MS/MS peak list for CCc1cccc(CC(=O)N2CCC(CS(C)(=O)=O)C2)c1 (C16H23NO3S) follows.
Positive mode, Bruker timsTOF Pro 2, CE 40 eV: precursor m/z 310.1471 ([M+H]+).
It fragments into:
strong (>30%): 119.086 164.075
medium (5-30%): 84.081 91.055
weak (<5%): 112.076 117.071 146.073 216.139 230.154
CCS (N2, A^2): 171.9
